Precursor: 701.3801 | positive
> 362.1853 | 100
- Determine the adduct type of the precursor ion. [2M+Na]+
- What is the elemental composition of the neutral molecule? C20H25N3O2
- Instrument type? Bruker timsTOF Pro 2
- Collision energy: 20/40/60 eV combined
- Collision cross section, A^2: 271.6
